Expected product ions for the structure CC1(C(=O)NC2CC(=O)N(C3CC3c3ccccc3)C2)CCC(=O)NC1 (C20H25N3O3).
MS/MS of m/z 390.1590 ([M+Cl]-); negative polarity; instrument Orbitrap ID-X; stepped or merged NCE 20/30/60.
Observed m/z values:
354.182 / 1000 (C20H24N3O3-);
390.158 / 426;
126.056 / 300 (C6H8NO2-);
70.029 / 221 (C3H4NO-);
155.082 / 209 (C7H11N2O2-);
44.998 / 141
